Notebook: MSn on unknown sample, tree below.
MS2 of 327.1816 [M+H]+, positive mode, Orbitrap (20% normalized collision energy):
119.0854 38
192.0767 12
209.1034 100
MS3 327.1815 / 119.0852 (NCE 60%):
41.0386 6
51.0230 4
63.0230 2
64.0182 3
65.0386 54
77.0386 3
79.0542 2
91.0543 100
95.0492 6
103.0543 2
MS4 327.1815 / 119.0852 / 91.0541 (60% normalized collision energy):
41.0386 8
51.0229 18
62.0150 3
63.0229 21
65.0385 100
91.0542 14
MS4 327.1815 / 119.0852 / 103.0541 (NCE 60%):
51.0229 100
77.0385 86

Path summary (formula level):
C18H23N4O2+, minus C9H12N4O2 gives C9H11+, minus C2H4 gives C7H7+
C18H23N4O2+, minus C9H12N4O2 gives C9H11+, minus CH4 gives C8H7+
Formula	C18H22N4O2
Smiles	CN(C)C(=O)c1ccnc(NC(=O)NC(C)(C)c2ccccc2)c1
